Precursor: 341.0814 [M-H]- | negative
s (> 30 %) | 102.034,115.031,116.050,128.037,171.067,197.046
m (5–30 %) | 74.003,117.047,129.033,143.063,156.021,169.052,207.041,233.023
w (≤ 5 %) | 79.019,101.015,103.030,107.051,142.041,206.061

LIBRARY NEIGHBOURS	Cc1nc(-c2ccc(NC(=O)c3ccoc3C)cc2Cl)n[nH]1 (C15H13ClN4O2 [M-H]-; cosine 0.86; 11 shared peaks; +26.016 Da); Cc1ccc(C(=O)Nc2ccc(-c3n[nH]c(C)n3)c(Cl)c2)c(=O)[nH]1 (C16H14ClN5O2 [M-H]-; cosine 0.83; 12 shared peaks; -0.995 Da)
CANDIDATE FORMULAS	C8H17F3N2O9 (+0.2 ppm), C8H17ClFN8O2P (+0.6 ppm), C17H15ClN4O2 (+0.9 ppm), C23H15FS (+2.4 ppm), C10H17F2N4O5P (-5.2 ppm); 103 CHNOPSFCl formulas within 10 ppm
FORMULA	C17H15ClN4O2
PRECURSOR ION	C17H14ClN4O2-
GROUPS	amide; benzene ring; furan; aryl chloride
SMILES	c1(C)nc(-c2ccc(NC(=O)c3ccoc3C3CC3)cc2Cl)n[nH]1
INSTRUMENT	Bruker timsTOF Pro 2
COLLISION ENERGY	60 eV
CCS	186.3
